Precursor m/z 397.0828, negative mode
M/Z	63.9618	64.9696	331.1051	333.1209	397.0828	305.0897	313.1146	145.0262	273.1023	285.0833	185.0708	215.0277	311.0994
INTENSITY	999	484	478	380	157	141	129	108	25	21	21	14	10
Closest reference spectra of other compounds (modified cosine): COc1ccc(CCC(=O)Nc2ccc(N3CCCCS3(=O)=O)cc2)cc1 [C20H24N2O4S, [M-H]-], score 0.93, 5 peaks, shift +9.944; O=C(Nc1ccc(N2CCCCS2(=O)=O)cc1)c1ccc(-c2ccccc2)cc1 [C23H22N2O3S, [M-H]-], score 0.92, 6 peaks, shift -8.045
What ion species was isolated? [M-H]-
So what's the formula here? C18H17F3N2O3S
Functional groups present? amide, aniline nitrogen, sulfonamide, benzene ring, trifluoromethyl
SMILES: C1CCN(c2ccc(NC(=O)c3ccccc3C(F)(F)F)cc2)S(=O)(=O)C1
Instrument: Orbitrap ID-X
Energy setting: NCE 30%
